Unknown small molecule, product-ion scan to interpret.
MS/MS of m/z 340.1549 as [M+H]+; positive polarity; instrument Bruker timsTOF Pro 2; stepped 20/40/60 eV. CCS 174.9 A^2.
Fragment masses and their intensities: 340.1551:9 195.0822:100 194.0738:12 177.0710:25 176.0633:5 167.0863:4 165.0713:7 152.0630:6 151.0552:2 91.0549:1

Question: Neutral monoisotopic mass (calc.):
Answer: 339.1471
Question: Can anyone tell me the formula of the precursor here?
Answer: C20H22NO4+
Question: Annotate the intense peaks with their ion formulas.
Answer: 195.0822 C14H11O+, 194.0738 C14H10O+, 177.0710 C14H9+
Question: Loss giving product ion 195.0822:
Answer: C6H11NO3
Question: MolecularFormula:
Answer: C20H21NO4
Question: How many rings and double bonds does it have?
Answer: 11
Question: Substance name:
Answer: 2-[4-(2-benzylbenzoyl)morpholin-2-yl]acetic acid
Question: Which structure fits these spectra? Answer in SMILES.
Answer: O=C(O)CC1CN(C(=O)c2ccccc2Cc2ccccc2)CCO1
